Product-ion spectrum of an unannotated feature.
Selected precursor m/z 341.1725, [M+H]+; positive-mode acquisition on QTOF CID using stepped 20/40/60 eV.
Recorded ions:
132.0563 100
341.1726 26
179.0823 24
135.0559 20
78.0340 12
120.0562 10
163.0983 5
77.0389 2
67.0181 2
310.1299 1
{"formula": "C17H20N6O2", "smiles": "c1cccn2c(CN(C)C(=O)c3n[nH]c4c3CC(C)OC4C)nnc12"}
